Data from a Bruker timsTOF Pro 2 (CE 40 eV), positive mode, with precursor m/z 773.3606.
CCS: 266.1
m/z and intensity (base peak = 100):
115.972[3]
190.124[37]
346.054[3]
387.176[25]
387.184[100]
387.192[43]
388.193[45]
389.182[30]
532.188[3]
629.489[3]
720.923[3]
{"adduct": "[2M+H]+", "formula": "C20H26N4O2S", "groups": "urea; benzene ring; morpholine", "smiles": "CCC(CC)c1nnc(NC(=O)N2CCOC3(CCc4ccccc43)C2)s1"}
